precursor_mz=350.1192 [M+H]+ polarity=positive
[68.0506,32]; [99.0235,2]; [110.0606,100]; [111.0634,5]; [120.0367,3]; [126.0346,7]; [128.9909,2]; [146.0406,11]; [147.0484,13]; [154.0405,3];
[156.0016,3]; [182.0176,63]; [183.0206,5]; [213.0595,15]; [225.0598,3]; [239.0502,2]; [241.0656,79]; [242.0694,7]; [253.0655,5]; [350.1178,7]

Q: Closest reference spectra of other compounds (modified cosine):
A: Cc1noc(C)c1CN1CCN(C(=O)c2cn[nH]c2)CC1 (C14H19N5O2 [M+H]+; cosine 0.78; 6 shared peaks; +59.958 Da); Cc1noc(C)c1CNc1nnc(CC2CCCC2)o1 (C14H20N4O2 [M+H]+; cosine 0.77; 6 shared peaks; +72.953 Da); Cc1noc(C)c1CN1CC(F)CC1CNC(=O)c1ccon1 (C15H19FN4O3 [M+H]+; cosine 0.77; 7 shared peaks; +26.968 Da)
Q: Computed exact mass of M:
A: 349.1106
Q: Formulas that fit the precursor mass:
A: C8H24ClN7O2S2 (-0.6 ppm), C16H17ClFN5O (+3.9 ppm), C12H23F3NO3PS (+8.8 ppm); 85 CHNOPSFCl formulas within 10 ppm
Q: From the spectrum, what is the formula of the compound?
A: C16H17ClFN5O
Q: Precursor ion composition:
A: C16H18ClFN5O+
Q: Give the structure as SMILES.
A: Cc1noc(C)c1CN(C)Cc1cn(-c2ccc(F)c(Cl)c2)nn1
Q: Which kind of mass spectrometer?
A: Bruker timsTOF Pro 2
Q: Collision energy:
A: 20/40/60 eV combined
Q: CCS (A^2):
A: 185.3
